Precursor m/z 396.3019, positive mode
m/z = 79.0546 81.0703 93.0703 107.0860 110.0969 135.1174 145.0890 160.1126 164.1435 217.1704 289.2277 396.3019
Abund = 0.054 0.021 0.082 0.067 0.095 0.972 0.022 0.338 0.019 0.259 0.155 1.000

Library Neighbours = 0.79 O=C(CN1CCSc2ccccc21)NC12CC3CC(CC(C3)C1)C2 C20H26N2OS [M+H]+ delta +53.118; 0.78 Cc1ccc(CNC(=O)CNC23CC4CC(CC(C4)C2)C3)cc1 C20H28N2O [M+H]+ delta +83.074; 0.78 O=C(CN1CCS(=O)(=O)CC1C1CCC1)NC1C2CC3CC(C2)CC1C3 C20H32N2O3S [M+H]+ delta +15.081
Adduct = [M+H]+
Formula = C25H37N3O
Fragments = 217.1704 C14H21N2+, 160.1126 C11H14N+, 135.1174 C10H15+
Smiles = Cc1ccccc1NC1CCN(C(C)C(=O)NC23CC4CC(CC(C4)C2)C3)CC1
Name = N-(adamantan-1-yl)-2-{4-[(2-methylphenyl)amino]piperidin-1-yl}propanamide
Instrument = Bruker timsTOF Pro 2
Collision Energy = stepped 20/40/60 eV
Ccs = 211.8
